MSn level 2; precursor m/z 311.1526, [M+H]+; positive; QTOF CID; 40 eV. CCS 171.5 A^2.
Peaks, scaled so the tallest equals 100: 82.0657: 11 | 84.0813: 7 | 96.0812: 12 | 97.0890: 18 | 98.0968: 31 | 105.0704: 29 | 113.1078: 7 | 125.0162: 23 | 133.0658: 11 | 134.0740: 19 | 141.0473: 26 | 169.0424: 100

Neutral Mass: 310.1448
Precursor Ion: C16H24ClN2O2+
Fragments: 169.0424 C9H10ClO+; 105.0704 C8H9+; 98.0968 C6H12N+
Formula: C16H23ClN2O2
Smiles: Cc1ccc(Cl)c(OC(C)C(=O)N2CCC(N)CC2C)c1
